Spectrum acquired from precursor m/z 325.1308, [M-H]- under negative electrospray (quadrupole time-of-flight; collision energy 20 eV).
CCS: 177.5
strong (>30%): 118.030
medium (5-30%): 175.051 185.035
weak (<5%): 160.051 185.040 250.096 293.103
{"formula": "C17H18N4O3", "smiles": "COC1CC(c2ncc[nH]2)N(C(=O)COc2ccccc2C#N)C1"}
